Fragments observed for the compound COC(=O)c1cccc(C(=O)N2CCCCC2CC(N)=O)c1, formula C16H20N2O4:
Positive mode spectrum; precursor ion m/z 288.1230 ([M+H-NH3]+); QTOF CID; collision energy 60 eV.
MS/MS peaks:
74.015   4%; 75.023   57%; 77.039   46%; 79.054   6%; 92.026   11%; 103.018   63%; 105.034   5%; 107.049   8%; 119.013   48%; 120.021   68%; 135.044   100%; 163.039   20%
CCS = 166.4
